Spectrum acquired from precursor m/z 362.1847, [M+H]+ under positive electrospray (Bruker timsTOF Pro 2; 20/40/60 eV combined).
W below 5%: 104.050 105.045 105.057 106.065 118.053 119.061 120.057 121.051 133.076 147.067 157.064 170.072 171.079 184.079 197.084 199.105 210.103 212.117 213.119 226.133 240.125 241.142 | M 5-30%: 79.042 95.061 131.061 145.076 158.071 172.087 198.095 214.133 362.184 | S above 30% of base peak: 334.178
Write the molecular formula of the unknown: C18H19N9
Structure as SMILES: n1nnn2ccnc(N3Cc4cnn(-c5ccncc5)c4CC(C)(C)C3)c12
